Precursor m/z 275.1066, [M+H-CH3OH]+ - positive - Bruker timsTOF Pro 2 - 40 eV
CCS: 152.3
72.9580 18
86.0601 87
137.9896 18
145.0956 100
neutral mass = 306.1249
candidate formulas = C8H18F4N6S (+1.8 ppm), C12H22N2O5S (+1.9 ppm), C13H23FN2OS2 (+6.4 ppm), C12H19FN2O6 (+9.2 ppm); 42 CHNOPSFCl formulas within 10 ppm
formula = C12H22N2O5S
smiles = CNC(=O)C1CN(S(=O)(=O)C2(COC)CC2C)CCO1
name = rac-4-{[(1R,2R)-1-(methoxymethyl)-2-methylcyclopropyl]sulfonyl}-N-methylmorpholine-2-carboxamide
